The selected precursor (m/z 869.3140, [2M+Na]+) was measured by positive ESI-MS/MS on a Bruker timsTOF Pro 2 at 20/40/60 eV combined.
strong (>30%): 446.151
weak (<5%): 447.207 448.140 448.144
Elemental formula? C23H25N3O3S.
